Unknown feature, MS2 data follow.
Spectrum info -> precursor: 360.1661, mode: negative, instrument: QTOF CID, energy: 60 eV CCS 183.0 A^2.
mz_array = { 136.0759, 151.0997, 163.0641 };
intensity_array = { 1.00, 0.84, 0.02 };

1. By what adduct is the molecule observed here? [M-H]-
2. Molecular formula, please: C15H22F3N5O2
3. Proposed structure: Cc1cc(NC(=O)NC(CC2CCCO2)C(F)(F)F)c(N(C)C)nn1
